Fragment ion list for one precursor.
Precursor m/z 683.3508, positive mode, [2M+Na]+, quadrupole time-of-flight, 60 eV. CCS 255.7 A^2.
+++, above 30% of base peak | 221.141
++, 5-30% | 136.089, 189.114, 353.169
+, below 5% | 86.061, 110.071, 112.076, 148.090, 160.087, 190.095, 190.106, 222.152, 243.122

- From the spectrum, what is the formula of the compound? C16H22N6O2
- Top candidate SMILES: COC1CC(c2nc(C3CC3)n[nH]2)N(Cc2noc(C3CC3)n2)C1
